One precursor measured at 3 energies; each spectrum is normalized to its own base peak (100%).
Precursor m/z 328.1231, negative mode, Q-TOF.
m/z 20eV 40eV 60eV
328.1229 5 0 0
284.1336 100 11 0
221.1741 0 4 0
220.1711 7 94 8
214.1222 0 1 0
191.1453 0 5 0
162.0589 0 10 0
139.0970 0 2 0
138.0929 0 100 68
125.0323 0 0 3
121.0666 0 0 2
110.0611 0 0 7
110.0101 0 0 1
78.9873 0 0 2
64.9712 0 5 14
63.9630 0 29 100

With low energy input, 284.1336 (C14H22NO3S-) is the prominent product ion; with high energy input, 63.9630 (O2S-) is.
Fragmented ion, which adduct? [M-H]-
Formula: C15H23NO5S
Compound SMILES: O=C(O)C1(C(=O)NCC2CCS(=O)(=O)CC2)CC2(CCC2)C1
